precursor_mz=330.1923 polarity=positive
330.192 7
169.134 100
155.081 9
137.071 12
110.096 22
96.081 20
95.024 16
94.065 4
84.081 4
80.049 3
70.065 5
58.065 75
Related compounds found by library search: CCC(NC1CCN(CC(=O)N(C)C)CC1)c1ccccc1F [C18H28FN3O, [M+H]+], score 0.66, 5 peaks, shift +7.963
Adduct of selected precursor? [M+H]+
Which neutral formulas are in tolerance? C17H23N5O2 (-0.5 ppm), C12H24ClN9 (+2.1 ppm), C12H26F3N5S (-3.3 ppm); 13 CHNOPSFCl formulas within 5 ppm
Neutral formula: C17H23N5O2
Note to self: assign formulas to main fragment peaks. 169.134 C9H17N2O+; 110.096 C7H12N+; 58.065 C3H8N+
Assigned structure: CC(=O)NCC1CCCN(Cc2noc(-c3cncc(C)c3)n2)C1
Which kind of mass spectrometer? Orbitrap ID-X, MSn scans merged into one pseudo-MS2
CE: merged NCE 20/30/40/60
